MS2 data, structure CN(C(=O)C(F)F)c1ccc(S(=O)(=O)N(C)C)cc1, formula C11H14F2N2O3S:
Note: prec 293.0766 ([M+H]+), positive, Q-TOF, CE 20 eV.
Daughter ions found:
MZ 92.031, rel_int 3, ann C3H4F2N+; MZ 184.058, rel_int 44, ann C9H8F2NO+;
MZ 200.053, rel_int 22; MZ 248.020, rel_int 100, ann C9H8F2NO3S+;
MZ 250.016, rel_int 7; MZ 293.078, rel_int 22, ann C11H15F2N2O3S+
CCS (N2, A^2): 161.9
